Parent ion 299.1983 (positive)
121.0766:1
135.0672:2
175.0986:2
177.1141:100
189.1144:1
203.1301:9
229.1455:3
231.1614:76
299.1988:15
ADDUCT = [M+H]+
FORMULA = C16H22N6
FRAGMENTS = 231.1614 C13H19N4+; 203.1301 C11H15N4+; 177.1141 C9H13N4+
SMILES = c1cnn(C2CCN(c3cc(N4CCCC4)ncn3)CC2)c1
NAME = 4-[4-(1H-pyrazol-1-yl)piperidin-1-yl]-6-(pyrrolidin-1-yl)pyrimidine
INSTRUMENT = Bruker timsTOF Pro 2
COLLISION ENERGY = 40 eV
CCS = 175.3
